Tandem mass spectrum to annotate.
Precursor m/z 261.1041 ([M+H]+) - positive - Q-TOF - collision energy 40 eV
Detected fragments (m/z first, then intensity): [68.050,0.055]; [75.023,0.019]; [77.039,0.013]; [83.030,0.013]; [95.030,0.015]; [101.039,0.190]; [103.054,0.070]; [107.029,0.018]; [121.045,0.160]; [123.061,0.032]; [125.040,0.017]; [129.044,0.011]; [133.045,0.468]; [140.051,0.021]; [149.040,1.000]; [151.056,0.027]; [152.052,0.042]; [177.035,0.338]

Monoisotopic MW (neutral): 260.0961. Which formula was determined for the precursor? C14H14FN2O2+. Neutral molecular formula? C14H13FN2O2. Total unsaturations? 9. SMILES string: CC(C#N)CNC(=O)C1=Cc2cc(F)ccc2OC1. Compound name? N-(2-cyano-2-methylethyl)-6-fluoro-2H-chromene-3-carboxamide.
